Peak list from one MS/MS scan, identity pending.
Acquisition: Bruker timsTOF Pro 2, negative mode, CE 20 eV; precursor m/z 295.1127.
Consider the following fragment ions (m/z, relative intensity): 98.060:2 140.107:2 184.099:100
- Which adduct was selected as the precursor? [M-H]-
- If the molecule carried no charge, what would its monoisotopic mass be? 296.1195
- Precursor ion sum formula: C14H19N2O3S-
- Fragment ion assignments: 184.099 C9H14NO3-
- Determine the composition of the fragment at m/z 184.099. C9H14NO3-
- If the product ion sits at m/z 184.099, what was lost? C5H5NS
- Formula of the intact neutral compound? C14H20N2O3S
- rdbe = 6
- Which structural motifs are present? carboxylic acid, amide, thiazole
- Which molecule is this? rac-(1R,3S)-3-{ethyl[2-(1,3-thiazol-2-yl)ethyl]carbamoyl}cyclopentane-1-carboxylic acid
- Assigned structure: CCN(CCc1nccs1)C(=O)C1CCC(C(=O)O)C1
